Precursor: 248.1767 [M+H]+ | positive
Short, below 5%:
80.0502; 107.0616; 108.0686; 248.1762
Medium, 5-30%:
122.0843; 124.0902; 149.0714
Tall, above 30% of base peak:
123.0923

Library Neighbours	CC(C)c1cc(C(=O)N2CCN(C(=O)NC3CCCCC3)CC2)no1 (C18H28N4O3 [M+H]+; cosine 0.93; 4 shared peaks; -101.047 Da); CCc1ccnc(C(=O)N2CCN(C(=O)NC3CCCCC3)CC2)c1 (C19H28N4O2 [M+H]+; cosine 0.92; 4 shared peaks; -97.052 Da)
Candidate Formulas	C11H22FN3O2 (-0.7 ppm), C12H26NO2P (-2.8 ppm), C13H26ClNO (-3.5 ppm), C14H21N3O (+3.9 ppm), C11H25N3OS (-9.7 ppm)
Formula	C14H21N3O
Fragments	149.0714 C8H9N2O+; 123.0923 C7H11N2+; 122.0843 C7H10N2+
Smiles	CCC1(CNC(=O)Nc2c(C)cncc2C)CC1
Instrument	Bruker timsTOF Pro 2
Collision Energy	stepped 20/40/60 eV
Ccs	166.7
